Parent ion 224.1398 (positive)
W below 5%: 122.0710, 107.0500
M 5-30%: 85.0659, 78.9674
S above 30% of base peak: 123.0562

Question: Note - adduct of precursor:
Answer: [M+H-CH3OH]+
Question: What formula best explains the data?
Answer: C12H21N3O3
Question: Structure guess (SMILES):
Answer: COCC(C)(CCO)NC(=O)c1cnn(C)c1C
Question: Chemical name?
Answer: N-(4-hydroxy-1-methoxy-2-methylbutan-2-yl)-1,5-dimethyl-1H-pyrazole-4-carboxamide
Question: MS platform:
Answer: Bruker timsTOF Pro 2
Question: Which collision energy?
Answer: 40 eV
Question: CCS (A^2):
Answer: 149.2
